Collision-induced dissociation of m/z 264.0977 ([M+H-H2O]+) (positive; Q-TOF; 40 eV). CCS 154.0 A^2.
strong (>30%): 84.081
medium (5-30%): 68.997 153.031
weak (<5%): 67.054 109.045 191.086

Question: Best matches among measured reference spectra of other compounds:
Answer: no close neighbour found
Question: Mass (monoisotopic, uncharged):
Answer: 281.1012
Question: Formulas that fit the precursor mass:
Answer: C12H15N3O5 (-0.6 ppm), C15H20ClNS (+1.7 ppm), C18H13F2N (-2.2 ppm), C13H16FN3OS (+4.2 ppm); 25 CHNOPSFCl formulas within 10 ppm
Question: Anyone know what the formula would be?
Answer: C12H15N3O5
Question: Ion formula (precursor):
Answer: C12H14N3O4+
Question: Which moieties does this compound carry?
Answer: carboxylic acid; amide; pyrimidine
Question: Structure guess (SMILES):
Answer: CC(C(=O)O)N(C(=O)c1c[nH]c(=O)n(C)c1=O)C1CC1
